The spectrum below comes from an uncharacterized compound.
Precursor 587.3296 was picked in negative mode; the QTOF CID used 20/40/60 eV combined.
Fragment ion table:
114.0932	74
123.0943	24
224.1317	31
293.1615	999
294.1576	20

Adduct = [2M-H]-
Formula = C14H22N4O3
Smiles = CC(C)CCC(=O)NC1CC(C(=O)O)CC1n1ccnn1
Name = (3R,4S)-3-(4-methylpentanamido)-4-(1H-1,2,3-triazol-1-yl)cyclopentane-1-carboxylic acid
